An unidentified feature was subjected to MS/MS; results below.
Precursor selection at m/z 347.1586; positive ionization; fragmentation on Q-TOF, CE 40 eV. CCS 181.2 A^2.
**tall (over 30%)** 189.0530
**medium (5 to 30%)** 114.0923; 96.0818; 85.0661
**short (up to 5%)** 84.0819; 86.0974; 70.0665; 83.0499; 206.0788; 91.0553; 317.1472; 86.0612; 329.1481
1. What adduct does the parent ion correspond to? [M+H]+
2. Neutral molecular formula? C16H21F3N2O3
3. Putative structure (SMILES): CC1OCCC1NCC(=O)NCc1cccc(OCC(F)(F)F)c1
